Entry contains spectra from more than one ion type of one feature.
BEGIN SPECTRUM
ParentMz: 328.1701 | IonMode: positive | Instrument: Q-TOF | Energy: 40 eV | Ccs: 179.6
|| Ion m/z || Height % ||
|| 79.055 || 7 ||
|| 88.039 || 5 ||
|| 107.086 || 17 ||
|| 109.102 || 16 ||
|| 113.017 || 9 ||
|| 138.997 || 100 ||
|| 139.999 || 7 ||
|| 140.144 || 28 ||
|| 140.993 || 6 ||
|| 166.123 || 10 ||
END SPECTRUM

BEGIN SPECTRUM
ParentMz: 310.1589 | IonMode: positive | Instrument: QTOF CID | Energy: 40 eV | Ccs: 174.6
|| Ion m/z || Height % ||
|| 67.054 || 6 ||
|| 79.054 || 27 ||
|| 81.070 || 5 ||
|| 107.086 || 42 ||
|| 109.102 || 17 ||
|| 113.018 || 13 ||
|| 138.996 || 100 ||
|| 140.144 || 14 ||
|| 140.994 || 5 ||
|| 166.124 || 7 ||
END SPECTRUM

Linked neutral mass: 327.1628 from 328.1701 as [M+H]+, 327.1622 from 310.1589 as [M+H-H2O]+
Composition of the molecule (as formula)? C15H25N3O3S. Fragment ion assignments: from the [M+H]+ precursor, 166.123 C10H16NO+, 140.144 C9H18N+, 138.997 C5H3N2OS+, 109.102 C8H13+, 107.086 C8H11+. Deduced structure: COCc1csc(NC(=O)N(C)CC2(O)CCCCCC2)n1.
